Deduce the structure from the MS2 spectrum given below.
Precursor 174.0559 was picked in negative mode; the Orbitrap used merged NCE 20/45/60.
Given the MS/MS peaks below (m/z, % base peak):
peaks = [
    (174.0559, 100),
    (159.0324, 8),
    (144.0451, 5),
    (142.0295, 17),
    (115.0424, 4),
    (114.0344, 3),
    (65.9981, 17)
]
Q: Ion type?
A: [M-H]-
Q: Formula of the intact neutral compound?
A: C10H9NO2
Q: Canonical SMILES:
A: COC(=O)c1c[nH]c2ccccc12
Q: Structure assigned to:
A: Methyl indole-3-carboxylate
Q: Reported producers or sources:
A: Aristolochia kaempferi, Aristolochia cucurbitifolia
